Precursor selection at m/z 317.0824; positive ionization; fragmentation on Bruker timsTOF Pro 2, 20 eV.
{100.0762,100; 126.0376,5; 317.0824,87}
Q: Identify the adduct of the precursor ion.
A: [M+H]+
Q: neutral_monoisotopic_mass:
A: 316.0745
Q: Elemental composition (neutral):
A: C14H18Cl2N2O2
Q: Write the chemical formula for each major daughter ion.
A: 100.0762 C5H10NO+
Q: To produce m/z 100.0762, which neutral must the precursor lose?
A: C9H9Cl2NO
Q: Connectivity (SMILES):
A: O=C(CN1CCOCC1)NCCc1ccc(Cl)cc1Cl
Q: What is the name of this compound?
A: N-[2-(2,4-dichlorophenyl)ethyl]-2-(morpholin-4-yl)acetamide
